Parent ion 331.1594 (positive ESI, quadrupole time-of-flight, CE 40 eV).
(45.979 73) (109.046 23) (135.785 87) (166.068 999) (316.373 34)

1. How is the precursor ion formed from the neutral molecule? [M+H]+
2. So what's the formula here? C17H22N4OS
3. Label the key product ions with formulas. 166.068 C9H12NS+
4. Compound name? 3-methyl-3-[(2-methyl-4,5,6,7-tetrahydro-1,3-benzothiazol-4-yl)methyl]-1-(4-methylpyridin-3-yl)urea
5. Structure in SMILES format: N(C)(CC1CCCc2sc(C)nc21)C(=O)Nc1cnccc1C
